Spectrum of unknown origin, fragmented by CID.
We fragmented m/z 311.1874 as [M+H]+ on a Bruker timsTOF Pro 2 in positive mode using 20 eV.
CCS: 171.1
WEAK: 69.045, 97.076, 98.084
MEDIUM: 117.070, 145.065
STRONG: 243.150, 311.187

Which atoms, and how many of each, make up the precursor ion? C18H23N4O+. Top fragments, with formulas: 243.150 C15H19N2O+, 145.065 C10H9O+, 117.070 C9H9+. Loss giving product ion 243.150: C3H4N2. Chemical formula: C18H22N4O. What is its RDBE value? 10. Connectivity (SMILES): CN1CCN(C(=O)C2(c3ccccc3)CC2)CC1c1ncc[nH]1. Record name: 2-(1H-imidazol-2-yl)-1-methyl-4-(1-phenylcyclopropanecarbonyl)piperazine.
